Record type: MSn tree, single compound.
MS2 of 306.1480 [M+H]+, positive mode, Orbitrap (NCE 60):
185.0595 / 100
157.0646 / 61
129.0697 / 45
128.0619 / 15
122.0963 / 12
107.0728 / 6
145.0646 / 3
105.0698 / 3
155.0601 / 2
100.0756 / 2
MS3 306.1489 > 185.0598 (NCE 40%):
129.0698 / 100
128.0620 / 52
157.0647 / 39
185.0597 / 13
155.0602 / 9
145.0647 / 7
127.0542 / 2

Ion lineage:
C20H20NO2+ -(C8H11N)-> C12H9O2+
FORMULA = C20H19NO2
SMILES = Cc1ccc(C)c(NC(=O)C2=Cc3ccc(C)cc3OC=C2)c1
